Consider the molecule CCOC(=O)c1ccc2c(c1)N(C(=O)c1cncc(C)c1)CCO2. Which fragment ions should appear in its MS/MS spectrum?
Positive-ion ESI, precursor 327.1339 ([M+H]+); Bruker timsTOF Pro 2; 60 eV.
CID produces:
strong (>30%): 92.0502 [C6H6N+] 120.0449 [C7H6NO+]
medium (5-30%): 133.0528 [C8H7NO+] 65.0396 [C5H5+]
weak (<5%): 160.0404 [C9H6NO2+]
